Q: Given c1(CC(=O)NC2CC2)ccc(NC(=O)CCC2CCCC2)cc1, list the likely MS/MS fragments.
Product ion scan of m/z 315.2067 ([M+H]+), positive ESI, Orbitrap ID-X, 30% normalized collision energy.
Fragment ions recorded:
258.1488 39,
232.0904 2,
230.1540 8,
134.0593 2,
106.0646 53,
58.0648 100
